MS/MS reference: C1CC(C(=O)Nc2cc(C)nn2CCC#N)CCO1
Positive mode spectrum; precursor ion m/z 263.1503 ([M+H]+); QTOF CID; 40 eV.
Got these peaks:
67.054 [77]
81.044 [66]
85.065 [79]
98.071 [1000]
110.072 [108]
134.071 [115]
151.098 [314]
